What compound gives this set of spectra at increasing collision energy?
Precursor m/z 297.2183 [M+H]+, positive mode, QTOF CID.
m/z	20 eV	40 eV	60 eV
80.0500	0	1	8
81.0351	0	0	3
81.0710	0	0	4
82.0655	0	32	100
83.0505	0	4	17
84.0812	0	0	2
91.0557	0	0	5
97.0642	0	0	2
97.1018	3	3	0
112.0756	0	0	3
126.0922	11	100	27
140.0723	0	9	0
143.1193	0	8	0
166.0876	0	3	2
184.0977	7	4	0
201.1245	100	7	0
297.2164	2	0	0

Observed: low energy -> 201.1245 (C9H17N2O3+) base peak; high energy -> 82.0655 (C5H8N+) base peak.
formula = C16H28N2O3
smiles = CC1CCCCC1OCC(=O)N1CCC(CC(N)=O)CC1
